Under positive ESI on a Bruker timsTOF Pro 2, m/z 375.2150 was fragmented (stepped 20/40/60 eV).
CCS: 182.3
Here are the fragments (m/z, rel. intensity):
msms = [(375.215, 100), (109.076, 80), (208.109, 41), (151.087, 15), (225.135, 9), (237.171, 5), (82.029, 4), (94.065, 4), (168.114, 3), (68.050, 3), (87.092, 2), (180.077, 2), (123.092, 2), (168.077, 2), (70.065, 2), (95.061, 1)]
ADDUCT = [M+H]+
PRECURSOR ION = C18H27N6O3+
FRAGMENTS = 208.109 C10H14N3O2+; 151.087 C8H11N2O+; 109.076 C6H9N2+
FORMULA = C18H26N6O3
SMILES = c1(C)nn(C)cc1CCC(=O)NC1CCN(c2cc(=O)n(C)c(=O)n2C)C1
